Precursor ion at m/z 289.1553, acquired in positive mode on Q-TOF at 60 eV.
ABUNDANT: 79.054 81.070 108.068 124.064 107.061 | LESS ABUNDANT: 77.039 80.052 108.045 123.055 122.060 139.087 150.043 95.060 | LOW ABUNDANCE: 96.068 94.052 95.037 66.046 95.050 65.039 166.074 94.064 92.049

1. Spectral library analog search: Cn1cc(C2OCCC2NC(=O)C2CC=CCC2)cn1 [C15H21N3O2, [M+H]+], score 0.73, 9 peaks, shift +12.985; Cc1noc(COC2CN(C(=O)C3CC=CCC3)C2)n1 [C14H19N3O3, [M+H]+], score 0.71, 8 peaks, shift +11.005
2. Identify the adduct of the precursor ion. [M+H]+
3. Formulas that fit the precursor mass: C9H20N8OS (-0.2 ppm), C13H21FN2O4 (-1.8 ppm), C16H20N2O3 (+2.2 ppm); 20 CHNOPSFCl formulas within 10 ppm
4. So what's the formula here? C16H20N2O3
5. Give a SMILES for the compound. COc1ccc(NC(C)=O)cc1NC(=O)C1CC=CCC1
